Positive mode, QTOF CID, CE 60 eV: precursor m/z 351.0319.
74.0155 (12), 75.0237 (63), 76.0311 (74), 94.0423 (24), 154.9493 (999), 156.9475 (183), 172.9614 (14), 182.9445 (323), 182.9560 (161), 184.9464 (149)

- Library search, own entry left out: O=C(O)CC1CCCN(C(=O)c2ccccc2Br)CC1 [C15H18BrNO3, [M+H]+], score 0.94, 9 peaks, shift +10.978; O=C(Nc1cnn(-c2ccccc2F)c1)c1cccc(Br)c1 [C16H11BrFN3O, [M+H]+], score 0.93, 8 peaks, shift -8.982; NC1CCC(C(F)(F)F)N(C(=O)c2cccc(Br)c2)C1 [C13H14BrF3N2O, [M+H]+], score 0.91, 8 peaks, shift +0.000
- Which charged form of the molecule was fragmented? [M+H]+
- So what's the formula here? C13H14BrF3N2O
- Which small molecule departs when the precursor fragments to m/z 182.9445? C6H11F3N2
- 2D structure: NC1CCC(C(F)(F)F)N(C(=O)c2ccccc2Br)C1
- Assigned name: 1-(2-bromobenzoyl)-6-(trifluoromethyl)piperidin-3-amine
